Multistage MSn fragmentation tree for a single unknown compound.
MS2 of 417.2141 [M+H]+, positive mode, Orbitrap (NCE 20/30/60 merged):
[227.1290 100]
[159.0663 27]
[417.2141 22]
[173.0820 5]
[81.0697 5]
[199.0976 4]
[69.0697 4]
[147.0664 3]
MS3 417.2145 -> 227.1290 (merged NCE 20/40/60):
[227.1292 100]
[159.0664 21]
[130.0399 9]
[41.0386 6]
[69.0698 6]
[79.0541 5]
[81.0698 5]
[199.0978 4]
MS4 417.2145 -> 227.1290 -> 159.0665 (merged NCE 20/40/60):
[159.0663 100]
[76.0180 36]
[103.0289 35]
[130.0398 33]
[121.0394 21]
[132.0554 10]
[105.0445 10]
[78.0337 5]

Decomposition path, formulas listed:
C22H25N8O+ -(C9H10N4O)-> C13H15N4+ -(C5H8)-> C8H7N4+
- From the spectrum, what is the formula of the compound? C22H24N8O
- Which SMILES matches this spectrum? n1ccc2c(N3CCC(COc4cc(-n5nc(C)cc5C)ncn4)CC3)ncnc2c1
